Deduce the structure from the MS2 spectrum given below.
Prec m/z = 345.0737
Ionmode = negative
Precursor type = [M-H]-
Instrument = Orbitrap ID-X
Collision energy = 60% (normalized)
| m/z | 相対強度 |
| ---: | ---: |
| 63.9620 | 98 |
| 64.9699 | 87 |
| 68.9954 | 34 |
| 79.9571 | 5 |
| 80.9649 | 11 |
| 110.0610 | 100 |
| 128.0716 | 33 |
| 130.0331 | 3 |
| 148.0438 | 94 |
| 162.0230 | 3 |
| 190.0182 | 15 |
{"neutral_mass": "346.0810", "precursor_ion": "C11H16F3N2O5S-", "fragments": "190.0182 C6H8NO4S-, 148.0438 C5H10NO2S-, 128.0716 C6H10NO2-, 110.0610 C6H8NO-, 79.9571 O3S-, 68.9954 CF3-, 64.9699 HO2S-, 63.9620 O2S-", "formula": "C11H17F3N2O5S", "groups": "carboxylic acid, alcohol, sulfonamide, piperidine, pyrrolidine, trifluoromethyl", "smiles": "O=C(O)C1CCCN(S(=O)(=O)N2CCC(O)(C(F)(F)F)C2)C1"}
